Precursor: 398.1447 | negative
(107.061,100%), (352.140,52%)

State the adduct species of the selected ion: [M+HCOO]-. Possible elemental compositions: C16H18F3N5O (+0.4 ppm), C18H22ClF2N3 (-1.5 ppm), C10H23ClF3N5O3 (+6.6 ppm), C13H22F3N5OS (-9.1 ppm); 56 CHNOPSFCl formulas within 10 ppm. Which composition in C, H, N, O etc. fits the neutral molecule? C16H18F3N5O. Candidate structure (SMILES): Cc1cc(NC(=O)NCC2CCc3nc(C(F)(F)F)cn3C2)ccn1. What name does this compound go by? 1-(2-methylpyridin-4-yl)-3-{[2-(trifluoromethyl)-5H,6H,7H,8H-imidazo[1,2-a]pyridin-6-yl]methyl}urea. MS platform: Bruker timsTOF Pro 2. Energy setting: 20/40/60 eV combined. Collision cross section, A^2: 265.8.
